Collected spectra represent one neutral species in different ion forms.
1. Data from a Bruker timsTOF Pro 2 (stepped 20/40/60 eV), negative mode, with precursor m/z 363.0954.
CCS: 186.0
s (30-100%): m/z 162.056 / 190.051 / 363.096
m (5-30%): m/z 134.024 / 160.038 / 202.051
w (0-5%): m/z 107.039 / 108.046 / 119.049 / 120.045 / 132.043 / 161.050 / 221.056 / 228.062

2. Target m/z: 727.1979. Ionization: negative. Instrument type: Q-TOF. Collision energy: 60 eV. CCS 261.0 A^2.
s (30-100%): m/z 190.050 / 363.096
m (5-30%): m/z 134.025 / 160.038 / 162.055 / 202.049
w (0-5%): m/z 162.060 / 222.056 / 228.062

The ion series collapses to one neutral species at 364.1027 from 363.0954 as [M-H]-, 364.1026 from 727.1979 as [2M-H]-.
formula	C18H15F3N2O3
fragments	from the [M-H]- precursor, 202.051 C11H8NO3-; 190.051 C10H8NO3-; 162.056 C9H8NO2-; 160.038 C7H5F3N-; 134.024 C7H4NO2-
smiles	O=C(Nc1ccc(O)cc1)C1CC(=O)N(c2cccc(C(F)(F)F)c2)C1
